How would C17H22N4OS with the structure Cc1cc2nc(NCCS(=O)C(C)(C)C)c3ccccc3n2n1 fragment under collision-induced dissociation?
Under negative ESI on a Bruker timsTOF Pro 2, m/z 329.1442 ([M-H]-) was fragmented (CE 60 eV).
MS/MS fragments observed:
**Abundant, > 30 %** 117.047 / 197.083 [C11H9N4-]
**Less abundant, 5–30 %** 141.046 / 142.040 / 144.059 / 170.071 [C10H8N3-] / 182.059 / 213.038
**Low abundance, ≤ 5 %** 115.030 / 118.043 / 143.061 / 155.051 / 157.056 / 157.067 / 169.076 / 182.080 / 194.072 [C12H8N3-] / 198.091 / 223.099 [C13H11N4-] / 255.066
Collision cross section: 182.9
